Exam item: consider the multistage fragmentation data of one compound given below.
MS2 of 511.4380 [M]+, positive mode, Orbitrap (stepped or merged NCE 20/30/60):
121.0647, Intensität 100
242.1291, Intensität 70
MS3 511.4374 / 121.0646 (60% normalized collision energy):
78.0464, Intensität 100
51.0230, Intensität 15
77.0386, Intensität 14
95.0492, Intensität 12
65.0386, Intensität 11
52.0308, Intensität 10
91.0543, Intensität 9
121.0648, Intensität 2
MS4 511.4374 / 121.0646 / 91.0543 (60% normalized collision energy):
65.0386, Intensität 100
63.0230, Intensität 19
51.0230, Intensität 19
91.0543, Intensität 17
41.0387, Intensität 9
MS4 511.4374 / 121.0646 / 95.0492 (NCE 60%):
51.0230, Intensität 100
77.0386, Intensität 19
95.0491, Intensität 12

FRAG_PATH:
C32H55N4O+, minus C24H46N4 gives C8H9O+, minus CH2O gives C7H7+
C32H55N4O+, minus C24H46N4 gives C8H9O+, minus C2H2 gives C6H7O+
FORMULA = C32H55N4O+
SMILES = CCCCCCCCCCCCCCCC[N+](C)(C)CCN(Cc1ccc(OC)cc1)c1ncccn1
NAME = thonzonium
